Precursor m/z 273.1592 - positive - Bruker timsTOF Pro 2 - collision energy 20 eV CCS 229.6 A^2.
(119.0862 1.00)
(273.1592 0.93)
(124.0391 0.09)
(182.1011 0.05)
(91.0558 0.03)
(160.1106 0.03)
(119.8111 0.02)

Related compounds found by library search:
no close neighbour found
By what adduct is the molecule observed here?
[M+H]+
Neutral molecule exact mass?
272.1525
What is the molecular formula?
C16H20N2O2
Telltale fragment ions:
91.0558 = benzyl/tropylium
What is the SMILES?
CCc1ncoc1C(=O)N(C)CCc1ccccc1C
